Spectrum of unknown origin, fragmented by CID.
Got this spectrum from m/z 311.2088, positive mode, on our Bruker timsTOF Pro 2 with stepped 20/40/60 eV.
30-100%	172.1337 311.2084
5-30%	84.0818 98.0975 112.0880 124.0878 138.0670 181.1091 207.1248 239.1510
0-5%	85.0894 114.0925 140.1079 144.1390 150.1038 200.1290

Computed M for [M+H]+: 311.2088 - 1.0073 = 310.2015
My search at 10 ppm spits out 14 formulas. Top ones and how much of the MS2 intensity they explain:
C12H27FN4O4 -0.4 ppm, 95%
C13H31N2O4P -2.0 ppm, 97%
C15H26N4O3 +3.3 ppm, 100%
C9H27N8O2P +6.7 ppm, 87%
The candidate C15H26N4O3 wins on explained fragment intensity; error +3.3 ppm, RDBE 5.
Breaking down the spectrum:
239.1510 C11H19N4O2+, loss of C4H8O
207.1248 C10H15N4O+, loss of C5H12O2
181.1091 C8H13N4O+, loss of C7H14O2
172.1337 C9H18NO2+, loss of C6H9N3O
138.0670 C6H8N3O+, loss of C9H19NO2
124.0878 C6H10N3+, loss of C9H17NO3
98.0975 C6H12N+, loss of C9H15N3O3
Q: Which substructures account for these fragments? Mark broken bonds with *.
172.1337 *CN1CC(COC)OC(C)(C)C1
138.0670 *C(=O)Nc1cc(C)nn1C
Correct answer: COCC1CN(CC(=O)Nc2cc(C)nn2C)CC(C)(C)O1 with formula C15H26N4O3
